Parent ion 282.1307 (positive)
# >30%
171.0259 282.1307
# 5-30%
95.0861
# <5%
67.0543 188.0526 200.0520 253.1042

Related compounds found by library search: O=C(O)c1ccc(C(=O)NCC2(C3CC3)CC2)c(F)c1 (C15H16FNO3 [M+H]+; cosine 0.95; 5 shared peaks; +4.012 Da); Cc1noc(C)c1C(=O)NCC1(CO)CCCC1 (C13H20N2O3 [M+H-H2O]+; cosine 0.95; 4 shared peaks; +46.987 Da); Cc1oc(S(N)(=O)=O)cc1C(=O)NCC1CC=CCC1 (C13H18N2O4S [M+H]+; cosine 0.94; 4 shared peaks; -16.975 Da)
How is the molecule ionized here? [M+H-CH3OH]+
So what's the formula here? C16H21F2NO3
Can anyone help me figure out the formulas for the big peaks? 253.1042 C14H15F2O2+; 200.0520 C9H8F2NO2+; 188.0526 C8H8F2NO2+; 171.0259 C8H5F2O2+; 95.0861 C7H11+
Suggested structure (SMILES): COC1(C)CCCN(C(=O)c2cccc(OC(F)F)c2)CC1
Instrument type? Bruker timsTOF Pro 2
Which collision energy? 20 eV
Collision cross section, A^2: 161.1
